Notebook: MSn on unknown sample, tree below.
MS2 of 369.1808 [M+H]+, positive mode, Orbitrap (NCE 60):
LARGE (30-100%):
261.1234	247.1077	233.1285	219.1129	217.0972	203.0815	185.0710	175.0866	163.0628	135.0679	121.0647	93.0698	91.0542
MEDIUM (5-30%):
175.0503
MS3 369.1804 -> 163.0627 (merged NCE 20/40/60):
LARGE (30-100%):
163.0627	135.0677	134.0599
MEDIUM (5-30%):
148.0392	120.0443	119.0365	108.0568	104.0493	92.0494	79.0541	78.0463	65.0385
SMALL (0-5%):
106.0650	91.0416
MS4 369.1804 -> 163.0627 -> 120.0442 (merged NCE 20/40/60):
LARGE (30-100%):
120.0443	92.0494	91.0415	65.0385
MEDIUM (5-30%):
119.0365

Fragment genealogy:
C21H25N2O4+ -(C12H16NO2)-> C9H9NO2+ -(C2H3O)-> C7H6NO+
formula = C21H24N2O4
smiles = COc1cc(NC(=O)COc2cccc(C)c2)ccc1N1CCCCC1=O
